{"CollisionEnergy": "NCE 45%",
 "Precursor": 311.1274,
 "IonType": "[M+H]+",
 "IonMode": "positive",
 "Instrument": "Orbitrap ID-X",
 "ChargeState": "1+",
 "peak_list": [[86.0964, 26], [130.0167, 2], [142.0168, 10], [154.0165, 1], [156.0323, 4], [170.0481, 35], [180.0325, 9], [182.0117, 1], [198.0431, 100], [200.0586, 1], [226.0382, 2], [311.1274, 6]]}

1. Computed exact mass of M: 310.1197
2. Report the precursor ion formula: C14H20ClN4O2+
3. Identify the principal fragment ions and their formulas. 198.0431 C8H9ClN3O+, 170.0481 C7H9ClN3+, 86.0964 C5H12N+
4. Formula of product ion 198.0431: C8H9ClN3O+
5. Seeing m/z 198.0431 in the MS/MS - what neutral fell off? C6H11NO
6. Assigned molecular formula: C14H19ClN4O2
7. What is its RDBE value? 7
8. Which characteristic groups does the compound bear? amide; aniline nitrogen; piperidine; morpholine; pyrimidine; aryl chloride
9. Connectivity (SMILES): O=C(C1CN(c2ncc(Cl)cn2)CCO1)N1CCCCC1
10. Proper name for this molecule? 4-(5-chloropyrimidin-2-yl)-2-(piperidine-1-carbonyl)morpholine
